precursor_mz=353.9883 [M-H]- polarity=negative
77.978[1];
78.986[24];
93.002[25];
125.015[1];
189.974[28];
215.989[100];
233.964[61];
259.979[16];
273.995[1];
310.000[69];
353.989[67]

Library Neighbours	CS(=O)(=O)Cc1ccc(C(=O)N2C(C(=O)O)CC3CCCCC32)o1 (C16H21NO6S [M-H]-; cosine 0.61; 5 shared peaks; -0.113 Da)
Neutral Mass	354.9951
Formula	C11H14ClNO6S2
Fragments	310.000 C10H13ClNO4S2-, 259.979 C9H7ClNO4S-, 233.964 C7H5ClNO4S-, 215.989 C8H7ClNO2S-, 189.974 C6H5ClNO2S-, 93.002 C2H5O2S-, 78.986 CH3O2S-
Neutral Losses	CO2 (carbon dioxide) to 310.000
Smiles	CC(CS(C)(=O)=O)NS(=O)(=O)c1cc(Cl)cc(C(=O)O)c1
Name	3-chloro-5-[(1-methanesulfonylpropan-2-yl)sulfamoyl]benzoic acid
Instrument	Bruker timsTOF Pro 2
Collision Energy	20 eV
Ccs	169.6
